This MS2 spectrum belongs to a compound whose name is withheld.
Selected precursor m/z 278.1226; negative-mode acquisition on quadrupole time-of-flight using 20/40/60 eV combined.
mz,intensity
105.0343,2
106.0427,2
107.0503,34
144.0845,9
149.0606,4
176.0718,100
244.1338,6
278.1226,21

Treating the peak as [M-H]- leaves a neutral of 278.1226 + 1.0073 = 279.1299 Da.
Accurate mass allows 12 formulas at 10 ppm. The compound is C15H21NO2S (+2.1 ppm, 6 rings plus double bonds).
Going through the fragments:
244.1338 C15H18NO2-, loss of hydrogen sulfide (H2S)
176.0718 C10H10NO2-, loss of C5H10S
149.0606 C9H9O2-, loss of C6H11NS
144.0845 C7H14NS-, loss of C8H6O2
107.0503 C7H7O-, loss of C8H13NOS
Cleavage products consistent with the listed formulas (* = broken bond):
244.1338 *CCN(CCC(*)(C)C)C(=O)c1cc(C)ccc1O
144.0845 *N1CCSC(C)(C)CC1
107.0503 *c1cc(C)ccc1O
Identified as Cc1ccc(O)c(C(=O)N2CCSC(C)(C)CC2)c1 (molecular formula C15H21NO2S).
